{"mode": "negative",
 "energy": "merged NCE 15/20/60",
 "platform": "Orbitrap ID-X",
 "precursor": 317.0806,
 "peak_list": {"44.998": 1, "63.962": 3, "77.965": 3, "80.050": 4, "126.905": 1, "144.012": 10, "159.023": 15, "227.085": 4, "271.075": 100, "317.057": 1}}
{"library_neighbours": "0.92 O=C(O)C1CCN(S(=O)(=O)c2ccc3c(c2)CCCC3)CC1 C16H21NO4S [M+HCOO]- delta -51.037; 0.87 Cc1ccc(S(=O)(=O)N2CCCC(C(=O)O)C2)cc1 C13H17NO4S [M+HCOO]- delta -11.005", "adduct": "[M+HCOO]-", "formula": "C11H16N2O4S", "groups": "carboxylic acid, sulfonamide, piperidine", "smiles": "Cn1ccc(S(=O)(=O)N2CCC(C(=O)O)CC2)c1"}
